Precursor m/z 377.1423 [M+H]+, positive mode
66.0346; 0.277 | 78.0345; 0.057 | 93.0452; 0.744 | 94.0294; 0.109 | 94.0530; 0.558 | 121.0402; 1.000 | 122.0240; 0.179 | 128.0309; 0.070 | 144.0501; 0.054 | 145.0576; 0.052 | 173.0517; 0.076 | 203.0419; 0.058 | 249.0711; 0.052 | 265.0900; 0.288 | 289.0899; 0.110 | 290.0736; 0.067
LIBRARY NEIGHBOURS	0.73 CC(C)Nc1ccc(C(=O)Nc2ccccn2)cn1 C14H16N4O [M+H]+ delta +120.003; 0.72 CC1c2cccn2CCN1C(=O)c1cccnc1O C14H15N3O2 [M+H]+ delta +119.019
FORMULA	C18H18F2N4O3
SMILES	O=C(Nc1cc(C(=O)Nc2cc(NC(C)=O)c(F)cc2F)ccn1)C(C)C
NAME	N-(5-acetamido-2,4-difluorophenyl)-2-(2-methylpropanamido)pyridine-4-carboxamide
INSTRUMENT	Bruker timsTOF Pro 2
COLLISION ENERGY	60 eV
CCS	181.4
